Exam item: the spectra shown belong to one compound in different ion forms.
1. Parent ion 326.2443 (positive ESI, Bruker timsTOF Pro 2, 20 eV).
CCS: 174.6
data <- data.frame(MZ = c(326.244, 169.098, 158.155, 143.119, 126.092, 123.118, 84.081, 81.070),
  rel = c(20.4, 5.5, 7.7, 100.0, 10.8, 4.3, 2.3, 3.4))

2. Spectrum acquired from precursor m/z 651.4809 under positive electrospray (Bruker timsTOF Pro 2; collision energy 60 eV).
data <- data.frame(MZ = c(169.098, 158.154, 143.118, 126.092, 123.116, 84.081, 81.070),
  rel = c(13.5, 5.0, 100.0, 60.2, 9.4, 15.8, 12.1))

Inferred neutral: 325.2370 from 326.2443 as [M+H]+; 325.2368 from 651.4809 as [2M+H]+
1. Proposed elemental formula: C17H31N3O3
2. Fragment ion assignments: from the [M+H]+ precursor, 169.098 C8H13N2O2+, 158.155 C9H20NO+, 143.119 C7H15N2O+, 126.092 C7H12NO+, 123.118 C9H15+
3. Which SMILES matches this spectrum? CC(=O)N1CCC(NC(=O)NCC2(C(C)CCO)CCC2)CC1
